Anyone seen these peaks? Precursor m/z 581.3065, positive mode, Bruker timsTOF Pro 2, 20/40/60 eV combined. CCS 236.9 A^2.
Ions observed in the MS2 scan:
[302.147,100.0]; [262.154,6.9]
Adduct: [2M+Na]+
Neutral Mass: 279.1583
Precursor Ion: C28H42N6NaO6+
Fragments: 302.147 C14H21N3NaO3+, 262.154 C14H20N3O2+
Formula: C14H21N3O3
Groups: amide; methoxy; pyrrolidine
Smiles: CNC(=O)C1(COC)CCCN1C(=O)c1ccn(C)c1
